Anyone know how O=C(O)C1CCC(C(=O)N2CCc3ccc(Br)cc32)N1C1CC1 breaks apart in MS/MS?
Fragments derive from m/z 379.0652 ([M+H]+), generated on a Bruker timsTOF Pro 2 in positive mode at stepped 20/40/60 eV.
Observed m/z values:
68.0498 8 = C4H6N+,
80.0495 4 = C5H6N+,
108.0813 23 = C7H10N+,
110.0968 5 = C7H12N+,
126.0920 5 = C7H12NO+,
154.0868 100 = C8H12NO2+,
238.0230 3 = C11H13BrN+,
240.0206 4,
333.0594 5 = C16H18BrN2O+,
379.0656 12 = C17H20BrN2O3+
Collision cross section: 182.3
